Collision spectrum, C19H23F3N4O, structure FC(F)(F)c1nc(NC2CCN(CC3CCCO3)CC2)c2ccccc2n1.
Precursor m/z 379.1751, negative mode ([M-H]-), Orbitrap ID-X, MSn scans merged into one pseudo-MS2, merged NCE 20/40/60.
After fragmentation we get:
m/z 41.0144 | 3.7; 64.0192 | 2.8 [C4H2N-]; 66.0097 | 3.1; 68.9957 | 17.7 [CF3-]; 115.0303 | 9.9; 140.0255 | 2.9 [C8H2N3-]; 141.0460 | 18.4 [C9H5N2-]; 142.0411 | 67.5 [C8H4N3-]; 168.0567 | 3.3 [C10H6N3-]; 210.0286 | 13.3 [C9H3F3N3-]; 211.0488 | 90.2 [C10H6F3N2-]; 212.0441 | 78.7 [C9H5F3N3-]; 223.0363 | 4.0; 236.0440 | 4.7 [C11H5F3N3-]; 238.0596 | 100.0 [C11H7F3N3-]; 379.1751 | 67.5 [C19H22F3N4O-]
